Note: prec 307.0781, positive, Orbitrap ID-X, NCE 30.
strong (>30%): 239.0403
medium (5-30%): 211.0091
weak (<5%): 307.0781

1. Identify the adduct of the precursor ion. [M+H]+
2. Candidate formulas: C8H14ClF3N4O3 (+0.6 ppm), C14H15ClN4S (+0.7 ppm), C7H6F4N10 (-1.6 ppm), C13H13F3O5 (-2.2 ppm), C10H13F2N4O3P (+4.9 ppm); 31 CHNOPSFCl formulas within 5 ppm
3. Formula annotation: C14H15ClN4S
4. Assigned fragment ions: 239.0403 C11H12ClN2S+; 211.0091 C9H8ClN2S+
5. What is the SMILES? Cc1cc(Cl)cc2sc(NCCCn3ccnc3)nc12
